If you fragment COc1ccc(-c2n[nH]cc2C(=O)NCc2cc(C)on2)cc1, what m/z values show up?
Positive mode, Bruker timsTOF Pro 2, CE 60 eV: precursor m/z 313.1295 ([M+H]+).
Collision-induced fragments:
**dominant (30-100%)** 146.0611,158.0477 [C9H6N2O+],174.0560
**intermediate (5-30%)** 77.0384 [C6H5+],92.0262 [C4H2N3+],103.0417,107.0493 [C7H7O+],119.0498,130.0532 [C8H6N2+],131.0362,169.0172 [C8HN4O+],186.0434 [C10H6N2O2+],201.0669 [C11H9N2O2+]
CCS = 173.3
